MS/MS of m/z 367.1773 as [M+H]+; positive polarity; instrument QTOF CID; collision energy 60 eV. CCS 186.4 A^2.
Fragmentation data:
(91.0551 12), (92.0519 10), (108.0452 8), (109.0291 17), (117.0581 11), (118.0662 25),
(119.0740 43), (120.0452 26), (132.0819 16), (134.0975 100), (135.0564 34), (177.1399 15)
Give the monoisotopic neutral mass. 366.1692
Elemental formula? C20H22N4O3
What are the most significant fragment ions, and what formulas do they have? 135.0564 C7H7N2O+, 134.0975 C9H12N+, 119.0740 C8H9N+
Structure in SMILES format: Cc1ccccc1N1CCN(C(=O)Nc2cc(-c3ccoc3C)on2)CC1
